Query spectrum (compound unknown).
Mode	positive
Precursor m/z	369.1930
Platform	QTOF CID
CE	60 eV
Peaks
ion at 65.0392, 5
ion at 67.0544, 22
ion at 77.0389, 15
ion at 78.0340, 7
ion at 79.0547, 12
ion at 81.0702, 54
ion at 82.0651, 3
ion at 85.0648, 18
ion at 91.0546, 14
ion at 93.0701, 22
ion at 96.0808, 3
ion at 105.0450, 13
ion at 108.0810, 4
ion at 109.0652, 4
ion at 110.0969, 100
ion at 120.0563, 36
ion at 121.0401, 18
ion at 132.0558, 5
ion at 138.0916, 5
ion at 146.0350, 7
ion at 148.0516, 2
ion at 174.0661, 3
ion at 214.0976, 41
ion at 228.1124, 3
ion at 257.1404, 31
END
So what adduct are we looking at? [M+H]+
Give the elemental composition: C20H24N4O3
What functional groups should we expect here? amide, pyridine, pyrrolidine
Which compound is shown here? 3-{5-[(3aS,6aS)-2-(oxane-3-carbonyl)-octahydrocyclopenta[c]pyrrol-3a-yl]-1,2,4-oxadiazol-3-yl}pyridine
Which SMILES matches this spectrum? O=C(C1CCCOC1)N1CC2CCCC2(c2nc(-c3cccnc3)no2)C1
